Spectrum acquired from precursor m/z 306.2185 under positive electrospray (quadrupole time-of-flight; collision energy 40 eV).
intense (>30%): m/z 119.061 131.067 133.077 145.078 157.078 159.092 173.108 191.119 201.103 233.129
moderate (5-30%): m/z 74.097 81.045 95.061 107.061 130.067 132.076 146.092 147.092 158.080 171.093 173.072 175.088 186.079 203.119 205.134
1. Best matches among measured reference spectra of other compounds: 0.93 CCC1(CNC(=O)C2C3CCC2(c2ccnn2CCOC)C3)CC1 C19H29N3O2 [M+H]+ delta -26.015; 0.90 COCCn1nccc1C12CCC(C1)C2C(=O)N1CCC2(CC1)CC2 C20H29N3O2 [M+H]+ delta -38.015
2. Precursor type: [M+H]+
3. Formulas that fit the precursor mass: C10H27N9S (+0.7 ppm), C17H27N3O2 (+2.9 ppm), C14H31N3O2S (-8.1 ppm); 9 CHNOPSFCl formulas within 10 ppm
4. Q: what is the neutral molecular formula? C17H27N3O2
5. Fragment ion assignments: 233.129 C13H17N2O2+; 201.103 C12H13N2O+; 159.092 C10H11N2+
6. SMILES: CCN(CC)C(=O)C1C2CCC1(c1ccnn1CCOC)C2
